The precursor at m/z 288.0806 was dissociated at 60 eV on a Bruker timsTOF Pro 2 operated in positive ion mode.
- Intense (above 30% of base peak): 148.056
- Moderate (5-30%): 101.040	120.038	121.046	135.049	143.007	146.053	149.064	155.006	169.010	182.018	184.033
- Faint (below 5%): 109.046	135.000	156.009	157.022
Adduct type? [M+H]+
Identify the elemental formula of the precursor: C13H16ClFNO3+
Main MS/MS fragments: 182.018 C9H6ClFN+, 149.064 C9H8FN+, 148.056 C9H7FN+, 146.053 C10H7F+, 143.007 C7H5ClF+
Which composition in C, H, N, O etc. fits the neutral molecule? C13H15ClFNO3
What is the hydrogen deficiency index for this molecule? 6
What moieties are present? carboxylic acid; tertiary amine; benzene ring; morpholine; aryl fluoride; aryl chloride
Predicted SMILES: CC(C(=O)O)N1CCOC(c2ccc(F)c(Cl)c2)C1
Identify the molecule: 2-[2-(3-chloro-4-fluorophenyl)morpholin-4-yl]propanoic acid
